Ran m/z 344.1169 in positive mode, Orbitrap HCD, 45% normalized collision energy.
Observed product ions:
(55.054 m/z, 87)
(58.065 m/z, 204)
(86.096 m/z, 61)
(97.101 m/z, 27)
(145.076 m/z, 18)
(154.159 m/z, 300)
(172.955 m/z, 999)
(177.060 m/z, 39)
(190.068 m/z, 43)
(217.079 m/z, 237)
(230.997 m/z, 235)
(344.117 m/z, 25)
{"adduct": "[M+H]+", "formula": "C17H23Cl2NO2", "smiles": "CC(CN1C(C)CCCC1C)OC(=O)c1ccc(Cl)cc1Cl"}
